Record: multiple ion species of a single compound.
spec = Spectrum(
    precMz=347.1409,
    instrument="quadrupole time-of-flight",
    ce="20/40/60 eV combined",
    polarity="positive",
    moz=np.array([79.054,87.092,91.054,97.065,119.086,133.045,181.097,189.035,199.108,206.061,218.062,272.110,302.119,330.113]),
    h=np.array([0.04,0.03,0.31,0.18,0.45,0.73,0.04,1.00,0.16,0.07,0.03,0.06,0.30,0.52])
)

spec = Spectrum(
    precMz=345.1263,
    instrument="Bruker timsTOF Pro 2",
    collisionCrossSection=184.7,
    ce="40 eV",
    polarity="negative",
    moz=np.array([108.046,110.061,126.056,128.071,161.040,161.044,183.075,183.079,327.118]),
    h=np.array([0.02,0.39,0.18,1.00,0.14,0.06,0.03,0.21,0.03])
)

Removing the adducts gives 346.1336 from 347.1409 as [M+H]+, 346.1336 from 345.1263 as [M-H]-.
- what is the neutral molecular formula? C18H19FN2O4
- Assign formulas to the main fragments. from the [M+H]+ precursor, 330.113 C18H17FNO4+; 302.119 C17H17FNO3+; 189.035 C11H6FO2+; 133.045 C9H6F+; 97.065 C6H9O+
- What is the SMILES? NC(=O)C1(CNC(=O)c2ccc(-c3ccccc3F)o2)CCOCC1
